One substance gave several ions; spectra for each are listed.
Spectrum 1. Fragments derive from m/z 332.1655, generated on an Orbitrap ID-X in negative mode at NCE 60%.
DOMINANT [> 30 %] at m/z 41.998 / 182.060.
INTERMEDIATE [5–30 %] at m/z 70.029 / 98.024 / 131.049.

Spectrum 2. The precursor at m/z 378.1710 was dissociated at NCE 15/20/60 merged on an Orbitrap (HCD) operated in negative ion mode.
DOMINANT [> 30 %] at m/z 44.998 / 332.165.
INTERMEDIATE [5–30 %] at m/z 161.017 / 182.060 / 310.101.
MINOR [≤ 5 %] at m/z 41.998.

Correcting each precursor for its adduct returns 333.1728 from 332.1655 as [M-H]-; 333.1728 from 378.1710 as [M+HCOO]-.
Molecular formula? C22H23NO2. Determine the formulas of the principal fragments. from the [M-H]- precursor, 98.024 C4H4NO2-; 41.998 CNO-. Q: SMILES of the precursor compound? CC(O)(CCc1ccccc1)CNC(=O)c1cccc2ccccc12.
